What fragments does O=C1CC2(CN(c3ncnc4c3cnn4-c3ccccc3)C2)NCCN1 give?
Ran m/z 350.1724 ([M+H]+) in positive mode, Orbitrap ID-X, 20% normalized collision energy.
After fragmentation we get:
strong, 30-100%: 350.172 [C18H20N7O+]
medium, 5-30%: 290.104 [C16H12N5O+] / 212.093 [C11H10N5+] / 139.086 [C7H11N2O+] / 97.076 [C5H9N2+]
weak, 0-5%: 44.049 [C2H6N+]
